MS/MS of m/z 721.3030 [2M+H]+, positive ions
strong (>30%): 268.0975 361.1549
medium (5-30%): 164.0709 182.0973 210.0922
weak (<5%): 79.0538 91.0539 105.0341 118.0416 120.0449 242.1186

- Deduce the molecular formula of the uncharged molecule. C22H20N2O3
- Assign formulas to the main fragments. 361.1549 C22H21N2O3+, 268.0975 C16H14NO3+, 210.0922 C14H12NO+, 182.0973 C13H12N+, 164.0709 C9H10NO2+
- how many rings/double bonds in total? 14
- SMILES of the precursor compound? O=C(Nc1ccccc1)c1ccc(CN2C(=O)C3CC=CCC3C2=O)cc1
- MS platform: Bruker timsTOF Pro 2
- Energy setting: 60 eV
- CCS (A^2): 263.3
